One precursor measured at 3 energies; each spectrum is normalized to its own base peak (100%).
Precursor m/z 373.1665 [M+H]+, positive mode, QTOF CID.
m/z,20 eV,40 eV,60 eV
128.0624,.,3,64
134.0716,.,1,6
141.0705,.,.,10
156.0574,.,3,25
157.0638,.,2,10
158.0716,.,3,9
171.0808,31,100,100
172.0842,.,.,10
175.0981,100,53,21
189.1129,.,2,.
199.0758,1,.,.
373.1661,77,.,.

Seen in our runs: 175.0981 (C9H11N4+) tops the low-energy scan, 171.0808 (C12H11O+) tops the high-energy scan.
Major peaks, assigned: 175.0981 C9H11N4+; 171.0808 C12H11O+; 156.0574 C9H6N3+; 128.0624 C10H8+. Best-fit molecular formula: C22H20N4O2. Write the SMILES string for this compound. c1(-c2cccc(NC(=O)Cc3cccc4ccc(OC)cc34)c2)n[nH]c(C)n1.
